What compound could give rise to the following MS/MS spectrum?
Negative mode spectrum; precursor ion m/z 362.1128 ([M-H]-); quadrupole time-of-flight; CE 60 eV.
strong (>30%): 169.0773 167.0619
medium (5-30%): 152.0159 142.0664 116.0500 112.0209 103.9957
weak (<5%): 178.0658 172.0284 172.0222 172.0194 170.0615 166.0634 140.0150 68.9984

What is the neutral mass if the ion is [M-H]-? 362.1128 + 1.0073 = 363.1201 Da.
Formula: C18H16F3N3O2, +1.7 ppm, RDBE 11 (one of 99 candidates at 10 ppm).
Main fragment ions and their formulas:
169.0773 C11H9N2-, loss of C7H6F3NO2
167.0619 C11H7N2-, loss of C7H8F3NO2
152.0159 C7H3FNO2-, loss of C11H12F2N2
112.0209 C5H3FNO-, loss of C13H12F2N2O
103.9957 C3F2NO-, loss of C15H15FN2O
Substructure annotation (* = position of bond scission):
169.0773 *Nc1ncccc1-c1ccccc1
167.0619 *Nc1ncccc1-c1ccccc1
The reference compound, O=C(Nc1ncccc1-c1ccccc1)C1CC(=O)N(CC(F)(F)F)C1, has the formula C18H16F3N3O2.
